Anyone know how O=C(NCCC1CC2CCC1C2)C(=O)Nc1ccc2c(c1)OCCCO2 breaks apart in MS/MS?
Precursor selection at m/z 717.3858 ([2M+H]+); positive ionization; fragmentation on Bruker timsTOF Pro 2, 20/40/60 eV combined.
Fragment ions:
# m/z | INTENSITY
359.1976 | 100
166.0869 | 27
176.0719 | 9
